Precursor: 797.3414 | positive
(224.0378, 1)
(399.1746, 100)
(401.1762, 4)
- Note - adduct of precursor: [2M+H]+
- Determine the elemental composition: C22H26N2O3S
- Assigned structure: CC(C)(C)C1CN(C(=O)c2ccc(N3CCCS3(=O)=O)cc2)c2ccccc21
- Instrument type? Bruker timsTOF Pro 2
- Collision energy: 40 eV
- Collision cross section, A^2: 281.7
